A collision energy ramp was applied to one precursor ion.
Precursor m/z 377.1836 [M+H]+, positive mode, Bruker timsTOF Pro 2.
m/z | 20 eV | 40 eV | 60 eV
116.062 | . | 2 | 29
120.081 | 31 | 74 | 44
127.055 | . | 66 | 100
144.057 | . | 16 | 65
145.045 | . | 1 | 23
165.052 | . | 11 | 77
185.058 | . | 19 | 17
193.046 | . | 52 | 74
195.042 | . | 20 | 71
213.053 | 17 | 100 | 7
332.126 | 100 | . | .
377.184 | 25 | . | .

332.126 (C19H17F3NO+) is most intense at low collision energy but is overtaken by 127.055 (C10H7+) at high collision energy.
Fragmentation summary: 332.126 C19H17F3NO+; 213.053 C11H8F3O+; 195.042 C11H6F3+; 193.046 C11H7F2O+; 185.058 C10H8F3+; 165.052 C10H7F2+; 145.045 C10H6F+; 144.057 C10H8O+
What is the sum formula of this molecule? C21H23F3N2O
Proposed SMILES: CN(C)C(CNC(=O)C1CC1c1ccc(C(F)(F)F)cc1)c1ccccc1
